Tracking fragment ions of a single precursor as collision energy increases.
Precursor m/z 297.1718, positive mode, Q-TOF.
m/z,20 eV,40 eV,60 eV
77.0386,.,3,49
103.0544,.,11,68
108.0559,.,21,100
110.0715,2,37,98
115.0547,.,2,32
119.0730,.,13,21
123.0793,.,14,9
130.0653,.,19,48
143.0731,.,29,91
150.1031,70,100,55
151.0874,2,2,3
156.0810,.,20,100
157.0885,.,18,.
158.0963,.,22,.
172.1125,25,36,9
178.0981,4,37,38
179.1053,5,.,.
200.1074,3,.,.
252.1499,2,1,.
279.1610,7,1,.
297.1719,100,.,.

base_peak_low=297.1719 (C17H21N4O+); base_peak_high=108.0559 (C5H6N3+)
ADDUCT: [M+H-CH3OH]+
FRAGMENTS: 178.0981 C9H12N3O+; 172.1125 C12H14N+; 158.0963 C11H12N+; 157.0885 C11H11N+; 156.0810 C11H10N+; 150.1031 C8H12N3+; 143.0731 C10H9N+; 130.0653 C9H8N+
FORMULA: C18H24N4O2
SMILES: COC(C)c1cccc(NC2CCCN(c3cnn(C)c3)C2=O)c1
